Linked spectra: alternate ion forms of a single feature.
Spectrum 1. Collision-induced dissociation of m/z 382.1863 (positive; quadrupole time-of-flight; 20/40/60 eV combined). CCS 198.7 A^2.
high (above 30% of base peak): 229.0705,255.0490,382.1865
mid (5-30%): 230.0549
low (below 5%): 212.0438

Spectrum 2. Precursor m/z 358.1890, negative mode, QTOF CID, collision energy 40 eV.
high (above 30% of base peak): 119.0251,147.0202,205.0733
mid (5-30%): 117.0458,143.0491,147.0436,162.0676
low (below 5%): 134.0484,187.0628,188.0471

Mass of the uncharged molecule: 359.1971 from 382.1863 as [M+Na]+; 359.1963 from 358.1890 as [M-H]-.
Best-fit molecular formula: C18H25N5O3. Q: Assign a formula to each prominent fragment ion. from the [M+Na]+ precursor, 255.0490 C10H8N4NaO3+; 230.0549 C11H8N3O3+; 229.0705 C9H10N4NaO2+. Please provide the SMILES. Cc1nn(CC(=O)NC(=O)NC2CCCC(C)C2C)c(=O)c(C#N)c1C.
